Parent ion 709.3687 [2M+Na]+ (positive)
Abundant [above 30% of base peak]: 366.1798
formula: C19H25N3O3
instrument: Bruker timsTOF Pro 2
collision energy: 20/40/60 eV combined
ccs: 255.9
